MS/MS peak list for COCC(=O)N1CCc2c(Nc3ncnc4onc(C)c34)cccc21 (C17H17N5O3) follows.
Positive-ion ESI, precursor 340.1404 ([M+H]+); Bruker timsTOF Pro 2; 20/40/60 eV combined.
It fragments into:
- S (30-100%): 280.1193, 340.1406
- M (5-30%): 130.0657, 169.0766, 194.0710, 239.0929, 253.1091, 266.1044, 268.1199
- W (0-5%): 308.1171
CCS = 185.3
